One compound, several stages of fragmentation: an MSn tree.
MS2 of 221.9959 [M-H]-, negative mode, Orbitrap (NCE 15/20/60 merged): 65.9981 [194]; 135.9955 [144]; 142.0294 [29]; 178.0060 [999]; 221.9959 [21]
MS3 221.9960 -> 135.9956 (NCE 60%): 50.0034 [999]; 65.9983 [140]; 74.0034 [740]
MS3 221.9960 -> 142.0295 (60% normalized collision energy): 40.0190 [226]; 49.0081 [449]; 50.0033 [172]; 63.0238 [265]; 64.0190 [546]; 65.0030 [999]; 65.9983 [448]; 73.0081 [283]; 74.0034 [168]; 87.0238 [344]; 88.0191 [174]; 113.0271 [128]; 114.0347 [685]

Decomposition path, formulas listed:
C10H5ClNO3- -(CHClO2)-> C9H4NO-
Formula: C10H6ClNO3
Smiles: O=C(O)c1cnoc1-c1ccc(Cl)cc1
